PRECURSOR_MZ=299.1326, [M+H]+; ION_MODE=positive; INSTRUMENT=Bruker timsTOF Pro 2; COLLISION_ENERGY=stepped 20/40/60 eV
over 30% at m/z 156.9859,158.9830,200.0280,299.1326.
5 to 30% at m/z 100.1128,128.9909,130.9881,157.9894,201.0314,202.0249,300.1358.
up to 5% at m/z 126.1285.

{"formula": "C15H20ClFN2O", "smiles": "CC1CCN(CCNC(=O)c2ccc(Cl)cc2F)CC1", "name": "4-chloro-2-fluoro-N-[2-(4-methylpiperidin-1-yl)ethyl]benzamide"}
